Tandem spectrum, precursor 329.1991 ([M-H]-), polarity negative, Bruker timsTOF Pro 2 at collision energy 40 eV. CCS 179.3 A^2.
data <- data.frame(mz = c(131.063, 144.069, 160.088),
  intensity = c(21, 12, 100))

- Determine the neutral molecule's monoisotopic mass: 330.2056
- Elemental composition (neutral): C18H26N4O2
- For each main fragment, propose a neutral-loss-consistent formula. 160.088 C9H10N3-; 144.069 C9H8N2-; 131.063 C8H7N2-
- Name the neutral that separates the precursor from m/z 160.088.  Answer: C9H15NO2
- Candidate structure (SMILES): Cc1cccc2[nH]c(CNC(=O)NCCCC3CCCCO3)nc12
